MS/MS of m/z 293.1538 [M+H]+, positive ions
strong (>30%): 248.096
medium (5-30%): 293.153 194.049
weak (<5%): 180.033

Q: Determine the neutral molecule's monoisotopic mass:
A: 292.1455
Q: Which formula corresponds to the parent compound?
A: C15H21ClN4
Q: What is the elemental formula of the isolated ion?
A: C15H22ClN4+
Q: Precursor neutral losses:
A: C2H7N (dimethylamine or ethylamine) to 248.096
Q: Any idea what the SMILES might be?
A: Cc1c(Cl)cnc(N2CCCC(N(C)C)CC2)c1C#N
Q: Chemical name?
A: 5-chloro-2-[4-(dimethylamino)azepan-1-yl]-4-methylpyridine-3-carbonitrile
Q: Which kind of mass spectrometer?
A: Bruker timsTOF Pro 2
Q: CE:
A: 20 eV
